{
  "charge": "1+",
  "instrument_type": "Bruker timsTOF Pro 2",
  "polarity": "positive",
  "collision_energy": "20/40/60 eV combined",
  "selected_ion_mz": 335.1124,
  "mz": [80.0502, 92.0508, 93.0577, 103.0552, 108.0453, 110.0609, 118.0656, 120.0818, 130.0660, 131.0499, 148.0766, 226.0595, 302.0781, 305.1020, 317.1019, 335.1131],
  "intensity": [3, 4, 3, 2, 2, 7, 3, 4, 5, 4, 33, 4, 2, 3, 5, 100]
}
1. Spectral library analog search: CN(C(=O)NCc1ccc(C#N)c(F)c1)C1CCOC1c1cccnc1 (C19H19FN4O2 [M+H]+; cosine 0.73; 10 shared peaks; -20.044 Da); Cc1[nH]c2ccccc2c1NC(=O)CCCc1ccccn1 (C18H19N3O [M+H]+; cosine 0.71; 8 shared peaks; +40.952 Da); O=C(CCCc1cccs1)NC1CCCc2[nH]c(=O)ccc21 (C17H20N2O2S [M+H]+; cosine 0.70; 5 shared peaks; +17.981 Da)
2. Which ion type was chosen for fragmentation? [M+H]+
3. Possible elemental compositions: C10H21ClF2N4O2S (+2.8 ppm), C16H13F3N4O (+2.9 ppm), C11H19F4N2O3P (-5.4 ppm), C9H10F4N10 (+7.5 ppm), C16H19N2O4P (-9.3 ppm); 80 CHNOPSFCl formulas within 10 ppm
4. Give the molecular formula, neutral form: C16H13F3N4O
5. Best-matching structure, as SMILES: N#Cc1ccc(C(F)(F)F)nc1NC1CCOC1c1cccnc1
